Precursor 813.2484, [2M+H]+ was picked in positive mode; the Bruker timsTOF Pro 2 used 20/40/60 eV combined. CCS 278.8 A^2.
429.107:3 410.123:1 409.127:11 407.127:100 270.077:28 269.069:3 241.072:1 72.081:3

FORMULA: C19H22N2O6S
FRAGMENTS: 407.127 C19H23N2O6S+; 270.077 C15H12NO4+
SMILES: CCN(CC)S(=O)(=O)c1cc(C(=O)Nc2ccc3c(c2)OCO3)ccc1OC
